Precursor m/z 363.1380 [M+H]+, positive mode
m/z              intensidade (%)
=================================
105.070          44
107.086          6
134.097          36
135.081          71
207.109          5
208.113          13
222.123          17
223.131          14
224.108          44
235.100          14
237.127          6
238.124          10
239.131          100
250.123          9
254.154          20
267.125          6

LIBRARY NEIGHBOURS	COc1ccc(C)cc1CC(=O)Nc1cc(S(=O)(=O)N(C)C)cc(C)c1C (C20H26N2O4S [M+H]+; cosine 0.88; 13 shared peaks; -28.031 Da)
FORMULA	C18H22N2O4S
PRECURSOR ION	C18H23N2O4S+
FRAGMENTS	135.081 C9H11O+, 134.097 C9H12N+, 105.070 C8H9+
SMILES	c1(S(N)(=O)=O)cc(C)c(C)c(NC(=O)Cc2cc(C)ccc2OC)c1
INSTRUMENT	Bruker timsTOF Pro 2
COLLISION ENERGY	40 eV
CCS	193.0
